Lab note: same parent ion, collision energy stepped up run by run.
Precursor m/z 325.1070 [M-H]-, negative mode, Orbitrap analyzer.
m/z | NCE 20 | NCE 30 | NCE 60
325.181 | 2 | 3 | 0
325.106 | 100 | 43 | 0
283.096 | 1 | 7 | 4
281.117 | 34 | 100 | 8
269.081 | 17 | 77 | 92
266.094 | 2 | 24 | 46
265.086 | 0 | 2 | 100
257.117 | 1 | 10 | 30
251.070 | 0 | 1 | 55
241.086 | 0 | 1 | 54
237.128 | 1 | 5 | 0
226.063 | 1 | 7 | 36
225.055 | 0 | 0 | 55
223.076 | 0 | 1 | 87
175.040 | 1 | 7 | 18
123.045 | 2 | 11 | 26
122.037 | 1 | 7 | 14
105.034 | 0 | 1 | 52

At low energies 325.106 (C19H17O5-) dominates the spectrum; 265.086 (C17H13O3-) does so at high energies.
Fragments: 281.117 C18H17O3-; 269.081 C16H13O4-; 266.094 C17H14O3-; 265.086 C17H13O3-; 257.117 C16H17O3-; 251.070 C16H11O3-; 226.063 C14H10O3-; 225.055 C14H9O3-
Formula: C19H18O5
Class: Phenylpropanoids and polyketides > Depsides and depsidones
Np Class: Polyketides; Aromatic polyketides
Smiles: c1(C)c(O)cc(C(C)=CC)c2c1OC(=O)c1c(C)cc(O)cc1O2
Name: Unguinol
Reported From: Aspergillus unguis
